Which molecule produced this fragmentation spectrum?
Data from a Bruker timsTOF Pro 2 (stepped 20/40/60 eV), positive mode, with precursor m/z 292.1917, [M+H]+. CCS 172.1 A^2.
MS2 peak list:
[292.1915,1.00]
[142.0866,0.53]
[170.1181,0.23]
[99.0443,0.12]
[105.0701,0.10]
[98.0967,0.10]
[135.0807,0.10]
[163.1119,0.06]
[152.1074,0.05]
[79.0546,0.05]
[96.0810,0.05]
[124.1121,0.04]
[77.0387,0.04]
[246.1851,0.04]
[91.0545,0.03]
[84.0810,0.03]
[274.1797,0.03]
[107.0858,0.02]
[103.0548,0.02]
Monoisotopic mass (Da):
291.1834
Which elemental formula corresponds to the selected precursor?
C17H26NO3+
Fragmentation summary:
170.1181 C9H16NO2+, 142.0866 C7H12NO2+, 105.0701 C8H9+, 99.0443 C5H7O2+, 98.0967 C6H12N+
What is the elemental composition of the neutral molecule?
C17H25NO3
Rings/DBs:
6
Which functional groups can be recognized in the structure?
carboxylic acid, tertiary amine, benzene ring, piperidine
Enter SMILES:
Cc1cc(C)cc(OCCCN2CCCC(C(=O)O)C2)c1
